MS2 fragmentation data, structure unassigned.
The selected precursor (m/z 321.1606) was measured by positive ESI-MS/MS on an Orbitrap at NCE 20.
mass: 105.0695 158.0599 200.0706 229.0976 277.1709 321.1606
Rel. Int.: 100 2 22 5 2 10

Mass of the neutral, [M+H]+ basis: 321.1606 - 1.0073 = 320.1533 Da
Accurate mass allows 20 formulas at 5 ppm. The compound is C20H20N2O2 (+2.6 ppm, 12 rings plus double bonds).
Which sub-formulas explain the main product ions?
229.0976 C13H13N2O2+, loss of C7H8
200.0706 C12H10NO2+, loss of C8H11N
105.0695 C8H9+, loss of C12H12N2O2
Substructures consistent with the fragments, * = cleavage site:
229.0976 *CNC(=O)CCc1conc1-c1ccccc1
200.0706 *C(=O)CCc1conc1-c1ccccc1
105.0695 *Cc1ccccc1C
The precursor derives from N-[(2-METHYLPHENYL)METHYL]-3-(3-PHENYL-1,2-OXAZOL-4-YL)PROPANAMIDE (C20H20N2O2), SMILES Cc1ccccc1CNC(=O)CCc1conc1-c1ccccc1.
